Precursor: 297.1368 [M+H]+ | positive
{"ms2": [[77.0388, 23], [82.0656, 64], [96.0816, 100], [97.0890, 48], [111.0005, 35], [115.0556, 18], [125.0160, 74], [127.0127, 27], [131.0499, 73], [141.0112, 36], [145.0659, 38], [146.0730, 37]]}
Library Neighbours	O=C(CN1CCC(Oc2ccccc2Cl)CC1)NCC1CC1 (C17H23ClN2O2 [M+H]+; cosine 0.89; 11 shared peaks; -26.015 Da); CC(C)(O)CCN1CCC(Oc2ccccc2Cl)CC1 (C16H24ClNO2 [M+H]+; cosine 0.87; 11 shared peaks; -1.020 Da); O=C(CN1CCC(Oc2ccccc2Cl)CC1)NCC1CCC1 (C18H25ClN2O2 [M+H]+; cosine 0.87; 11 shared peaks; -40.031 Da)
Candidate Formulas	C15H21ClN2O2 (+1.2 ppm), C13H17FN4O3 (+3.6 ppm), C13H20N4O2S (-4.0 ppm), C10H22Cl2N6 (+4.1 ppm), C11H19F3N4S (+4.3 ppm); 29 CHNOPSFCl formulas within 10 ppm
Formula	C15H21ClN2O2
Smiles	c1(Cl)ccccc1OC1CCN(CCC(=O)NC)CC1
Instrument	Bruker timsTOF Pro 2
Collision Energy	60 eV
Ccs	169.1
